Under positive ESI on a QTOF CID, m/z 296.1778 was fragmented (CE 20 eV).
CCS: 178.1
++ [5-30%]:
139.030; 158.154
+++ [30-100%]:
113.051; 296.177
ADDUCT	[M+H]+
FORMULA	C15H22FN3O2
SMILES	n1ccc(NC(=O)NCC2CCOC2C(C)(C)C)c(F)c1
NAME	3-{[(2S,3R)-2-tert-butyloxolan-3-yl]methyl}-1-(3-fluoropyridin-4-yl)urea
